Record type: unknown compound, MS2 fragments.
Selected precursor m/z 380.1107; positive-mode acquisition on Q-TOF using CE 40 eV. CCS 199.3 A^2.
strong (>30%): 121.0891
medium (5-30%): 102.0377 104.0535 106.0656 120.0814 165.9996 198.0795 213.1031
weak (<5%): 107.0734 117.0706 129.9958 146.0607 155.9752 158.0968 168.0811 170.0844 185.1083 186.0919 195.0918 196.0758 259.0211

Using [M+H]+, the arithmetic 380.1107 - 1.0073 gives 379.1034 Da for M.
My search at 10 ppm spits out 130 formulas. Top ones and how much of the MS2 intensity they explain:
C17H19ClFN5S +0.1 ppm, 99%
C12H16F3N7O2S -1.1 ppm, 99%
C15H15F2N7OS +1.9 ppm, 99%
C13H20F2N5O2PS -2.4 ppm, 99%
C17H21N3O3S2 +2.6 ppm, 100%
Assigning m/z 129.9958 as C4H4NO2S+ works for C17H21N3O3S2; the same peak has no subformula in C17H19ClFN5S.
C17H21N3O3S2 is favoured by the fragmentation data (+2.6 ppm; RDBE 9).
With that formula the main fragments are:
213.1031 C13H13N2O+, loss of C4H9NO2S2
198.0795 C12H10N2O+, loss of C5H12NO2S2
165.9996 C4H8NO2S2+, loss of C13H14N2O
121.0891 C8H11N+, loss of C9H11N2O3S2
120.0814 C8H10N+, loss of C9H12N2O3S2
107.0734 C7H9N+, loss of C10H13N2O3S2
106.0656 C7H8N+, loss of C10H14N2O3S2
104.0535 C4H10NS+, loss of C13H12N2O3S
102.0377 C4H8NS+, loss of C13H14N2O3S
Substructure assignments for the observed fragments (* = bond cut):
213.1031 *c1c[nH]c(C(=O)Nc2cc(C)ccc2C)c1
165.9996 *S(=O)(=O)N1CCSCC1
121.0891 *Nc1cc(C)ccc1C
120.0814 *Nc1cc(C)ccc1C
Identified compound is N-(2,5-dimethylphenyl)-4-(thiomorpholine-4-sulfonyl)-1H-pyrrole-2-carboxamide; C17H21N3O3S2; Cc1ccc(C)c(NC(=O)c2cc(S(=O)(=O)N3CCSCC3)c[nH]2)c1
